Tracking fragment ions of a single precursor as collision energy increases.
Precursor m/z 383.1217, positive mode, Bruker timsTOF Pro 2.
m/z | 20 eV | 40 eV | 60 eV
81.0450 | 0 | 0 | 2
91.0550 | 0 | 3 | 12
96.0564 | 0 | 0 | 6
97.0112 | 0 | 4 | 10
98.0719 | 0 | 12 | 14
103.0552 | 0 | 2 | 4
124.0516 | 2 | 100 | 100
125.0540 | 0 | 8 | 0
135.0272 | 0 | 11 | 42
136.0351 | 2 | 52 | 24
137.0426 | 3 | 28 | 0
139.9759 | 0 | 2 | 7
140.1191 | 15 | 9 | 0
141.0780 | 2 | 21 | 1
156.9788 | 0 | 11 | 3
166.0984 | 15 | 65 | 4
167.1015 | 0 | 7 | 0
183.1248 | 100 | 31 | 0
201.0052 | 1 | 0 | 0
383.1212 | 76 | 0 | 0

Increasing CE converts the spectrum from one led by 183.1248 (C8H15N4O+) to one led by 124.0516 (C5H6N3O+).
adduct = [M+H]+
fragments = 183.1248 C8H15N4O+; 166.0984 C8H12N3O+; 156.9788 C6H5OS2+; 141.0780 C5H9N4O+; 140.1191 C7H14N3+; 137.0426 C8H9S+; 136.0351 C8H8S+; 135.0272 C8H7S+
formula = C16H22N4O3S2
smiles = Cc1cc(NC(=O)NC2CC(C)S(=O)(=O)c3sccc32)nn1C(C)C
